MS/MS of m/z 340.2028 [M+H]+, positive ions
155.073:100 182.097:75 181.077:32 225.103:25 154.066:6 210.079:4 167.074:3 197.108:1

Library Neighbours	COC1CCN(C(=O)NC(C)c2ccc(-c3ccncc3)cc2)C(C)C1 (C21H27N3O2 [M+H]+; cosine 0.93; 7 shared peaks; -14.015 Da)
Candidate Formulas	C17H26FN3O3 (-0.9 ppm), C20H25N3O2 (+2.5 ppm), C14H27F2N3O4 (-4.2 ppm), C14H30ClN3O4 (+9.0 ppm); 29 CHNOPSFCl formulas within 10 ppm
Formula	C20H25N3O2
Precursor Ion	C20H26N3O2+
Fragments	225.103 C14H13N2O+; 182.097 C13H12N+; 181.077 C12H9N2+; 155.073 C11H9N+; 154.066 C11H8N+
Smiles	CC(NC(=O)N(C)CC1(CO)CC1)c1ccc(-c2ccncc2)cc1
Name	3-{[1-(hydroxymethyl)cyclopropyl]methyl}-3-methyl-1-{1-[4-(pyridin-4-yl)phenyl]ethyl}urea
Instrument	Bruker timsTOF Pro 2
Collision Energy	60 eV
Ccs	193.0
